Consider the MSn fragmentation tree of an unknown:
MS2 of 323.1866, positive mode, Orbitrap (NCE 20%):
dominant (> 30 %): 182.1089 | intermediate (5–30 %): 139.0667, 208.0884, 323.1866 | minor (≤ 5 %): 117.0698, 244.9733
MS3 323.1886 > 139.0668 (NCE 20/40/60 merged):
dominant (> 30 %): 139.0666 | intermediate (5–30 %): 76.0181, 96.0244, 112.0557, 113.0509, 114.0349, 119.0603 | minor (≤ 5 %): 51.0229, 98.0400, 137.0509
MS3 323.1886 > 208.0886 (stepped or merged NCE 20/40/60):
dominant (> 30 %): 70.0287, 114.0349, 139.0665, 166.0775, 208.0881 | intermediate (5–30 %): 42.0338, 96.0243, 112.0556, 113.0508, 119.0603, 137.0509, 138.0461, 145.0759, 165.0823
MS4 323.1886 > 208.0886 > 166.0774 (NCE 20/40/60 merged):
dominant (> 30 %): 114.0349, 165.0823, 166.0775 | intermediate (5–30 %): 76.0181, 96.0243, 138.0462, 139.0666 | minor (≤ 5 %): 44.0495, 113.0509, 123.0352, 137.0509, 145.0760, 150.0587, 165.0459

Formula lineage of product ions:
C16H24FN4O2+ -(C9H16N2O2)-> C7H8FN2+
C16H24FN4O2+ -(C6H13NO)-> C10H11FN3O+ -(C2H2O)-> C8H9FN3+
ADDUCT	[M+H]+
FORMULA	C16H23FN4O2
SMILES	CC1(CNC(=O)N2CCN(c3ncccc3F)CC2)CCOC1
